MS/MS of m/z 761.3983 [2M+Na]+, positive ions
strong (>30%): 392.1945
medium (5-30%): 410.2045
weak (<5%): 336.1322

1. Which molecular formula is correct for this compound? C21H27N3O3
2. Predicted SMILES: CCCN(C(=O)c1cc(-c2cc(C)oc2C)nc2onc(C)c12)C(C)(C)C
3. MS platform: Bruker timsTOF Pro 2
4. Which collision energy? 40 eV
5. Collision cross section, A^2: 274.8
